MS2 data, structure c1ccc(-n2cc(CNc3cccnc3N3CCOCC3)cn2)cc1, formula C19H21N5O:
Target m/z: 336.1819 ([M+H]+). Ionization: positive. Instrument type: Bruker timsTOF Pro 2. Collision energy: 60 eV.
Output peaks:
**Abundant, over 30%** 77.0398, 103.0552, 104.0503, 117.0582, 128.0503, 130.0662, 142.0532, 157.0769
**Less abundant, 5 to 30%** 101.0395, 129.0454, 140.0504, 155.0611, 156.0691
**Low abundance, up to 5%** 116.0506
